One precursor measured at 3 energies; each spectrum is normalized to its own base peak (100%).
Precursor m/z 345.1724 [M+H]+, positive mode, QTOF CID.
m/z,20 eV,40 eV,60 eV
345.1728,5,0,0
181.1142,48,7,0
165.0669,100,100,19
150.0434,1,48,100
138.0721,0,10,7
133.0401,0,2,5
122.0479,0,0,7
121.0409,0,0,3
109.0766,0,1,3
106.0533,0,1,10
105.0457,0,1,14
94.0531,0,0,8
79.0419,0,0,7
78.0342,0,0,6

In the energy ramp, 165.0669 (C8H9N2O2+) starts as the base peak and 150.0434 (C7H6N2O2+) ends as it.
Fragments	181.1142 C10H14FN2+, 165.0669 C8H9N2O2+, 150.0434 C7H6N2O2+
Formula	C18H21FN4O2
Smiles	COc1ncc(C)cc1NC(=O)N1CCN(c2ccccc2F)CC1
